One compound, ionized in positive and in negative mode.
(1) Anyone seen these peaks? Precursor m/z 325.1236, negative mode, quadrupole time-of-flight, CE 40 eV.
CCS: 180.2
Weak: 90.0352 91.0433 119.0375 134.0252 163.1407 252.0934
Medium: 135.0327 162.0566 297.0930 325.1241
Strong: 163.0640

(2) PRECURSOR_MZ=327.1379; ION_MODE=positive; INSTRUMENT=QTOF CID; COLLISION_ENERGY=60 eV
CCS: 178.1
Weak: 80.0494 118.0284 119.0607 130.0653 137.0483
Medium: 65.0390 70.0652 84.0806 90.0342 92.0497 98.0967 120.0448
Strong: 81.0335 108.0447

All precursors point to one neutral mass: 326.1309 from 325.1236 as [M-H]-, 326.1306 from 327.1379 as [M+H]+.
Molecular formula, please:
C15H22N2O4S
Fragment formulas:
from the [M+H]+ precursor, 120.0448 C7H6NO+; 108.0447 C6H6NO+; 98.0967 C6H12N+; 92.0497 C6H6N+; 70.0652 C4H8N+
Structure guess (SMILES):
CCOC(=O)c1ccc(NS(=O)(=O)N2CCCCCC2)cc1
Exam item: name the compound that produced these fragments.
ethyl 4-[(azepane-1-sulfonyl)amino]benzoate
